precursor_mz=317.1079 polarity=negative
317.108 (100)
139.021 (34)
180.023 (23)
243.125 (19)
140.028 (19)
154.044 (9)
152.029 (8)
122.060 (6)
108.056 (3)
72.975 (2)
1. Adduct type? [M-H]-
2. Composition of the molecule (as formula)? C15H18N4O2S
3. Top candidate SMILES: COc1cccc(CNC(=O)CSc2nnc(C3CC3)[nH]2)c1
4. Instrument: Bruker timsTOF Pro 2
5. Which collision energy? stepped 20/40/60 eV
6. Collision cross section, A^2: 173.5
